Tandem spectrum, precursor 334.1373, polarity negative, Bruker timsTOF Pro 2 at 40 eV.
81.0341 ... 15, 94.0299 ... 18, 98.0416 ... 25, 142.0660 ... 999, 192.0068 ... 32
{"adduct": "[M-H]-", "neutral_mass": "335.1445", "formula": "C17H19F2N3O2", "rdbe": "9", "name": "4,4-difluoro-2-(hydroxymethyl)-N-[2-(quinolin-2-yl)ethyl]pyrrolidine-1-carboxamide", "smiles": "c1ccc2nc(CCNC(=O)N3CC(F)(F)CC3CO)ccc2c1"}
